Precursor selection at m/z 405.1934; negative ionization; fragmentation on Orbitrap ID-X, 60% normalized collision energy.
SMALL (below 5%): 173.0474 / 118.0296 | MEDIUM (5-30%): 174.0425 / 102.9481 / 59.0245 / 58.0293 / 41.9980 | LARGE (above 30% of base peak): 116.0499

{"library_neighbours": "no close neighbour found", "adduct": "[M-H]-", "neutral_mass": "406.2005", "formula": "C23H26N4O3", "fragments": "118.0296 C7H4NO-, 116.0499 C8H6N-, 59.0245 CH3N2O-, 58.0293 C2H4NO-, 41.9980 CNO-", "smiles": "CCOc1ccc(N2CC(NC(=O)NCCn3ccc4ccccc43)CC2=O)cc1"}
